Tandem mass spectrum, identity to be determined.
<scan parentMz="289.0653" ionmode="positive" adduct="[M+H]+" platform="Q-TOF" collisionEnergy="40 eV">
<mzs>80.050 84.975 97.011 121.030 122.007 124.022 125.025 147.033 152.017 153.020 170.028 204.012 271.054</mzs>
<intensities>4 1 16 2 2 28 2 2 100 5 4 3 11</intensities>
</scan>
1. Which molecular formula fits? C14H12N2O3S
2. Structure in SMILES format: O=C(Nc1ccc2c(c1)OCO2)c1csc(C2CC2)n1
